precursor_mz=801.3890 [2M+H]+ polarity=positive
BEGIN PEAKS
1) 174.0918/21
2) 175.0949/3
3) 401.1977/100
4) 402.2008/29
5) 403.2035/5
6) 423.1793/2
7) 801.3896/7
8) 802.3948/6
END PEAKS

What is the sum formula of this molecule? C24H24N4O2
Write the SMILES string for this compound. C1(c2cc(C(=O)NCc3ccc(N4CCCC4=O)cc3)n(-c3ccccc3)n2)CC1
Name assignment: 3-cyclopropyl-N-{[4-(2-oxopyrrolidin-1-yl)phenyl]methyl}-1-phenyl-1H-pyrazole-5-carboxamide
MS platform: Bruker timsTOF Pro 2
Which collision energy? 20 eV
Collision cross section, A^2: 278.5
